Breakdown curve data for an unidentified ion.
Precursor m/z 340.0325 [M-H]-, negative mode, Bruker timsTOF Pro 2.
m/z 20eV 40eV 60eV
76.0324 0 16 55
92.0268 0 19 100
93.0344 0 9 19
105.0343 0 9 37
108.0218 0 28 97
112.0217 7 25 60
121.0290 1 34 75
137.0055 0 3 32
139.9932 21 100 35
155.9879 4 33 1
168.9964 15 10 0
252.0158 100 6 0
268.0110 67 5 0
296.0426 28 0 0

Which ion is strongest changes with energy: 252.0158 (C11H10NO2S2-) at the low end, 92.0268 (C6H4O-) at the high end.
MolecularFormula: C14H15NO5S2
SMILES: CCOc1ccc(S(=O)(=O)Nc2cscc2C)cc1C(=O)O
Q: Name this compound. 2-ethoxy-5-[(4-methylthiophen-3-yl)sulfamoyl]benzoic acid
